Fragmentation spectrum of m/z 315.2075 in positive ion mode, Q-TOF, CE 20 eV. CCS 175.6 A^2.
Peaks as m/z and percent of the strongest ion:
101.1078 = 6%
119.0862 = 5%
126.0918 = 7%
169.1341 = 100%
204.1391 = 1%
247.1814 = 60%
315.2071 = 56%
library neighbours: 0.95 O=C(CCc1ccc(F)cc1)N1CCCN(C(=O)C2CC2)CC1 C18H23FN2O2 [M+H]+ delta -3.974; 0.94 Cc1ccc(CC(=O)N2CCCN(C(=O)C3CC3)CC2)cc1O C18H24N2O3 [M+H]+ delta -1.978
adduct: [M+H]+
neutral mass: 314.1994
candidate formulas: C14H29F3N2S (-0.4 ppm), C19H26N2O2 (+2.5 ppm), C17H31O3P (-2.7 ppm), C18H31ClO2 (-3.3 ppm); 18 CHNOPSFCl formulas within 10 ppm
formula: C19H26N2O2
rdbe: 8
groups: amide; benzene ring
smiles: CCc1ccc(CC(=O)N2CCCN(C(=O)C3CC3)CC2)cc1
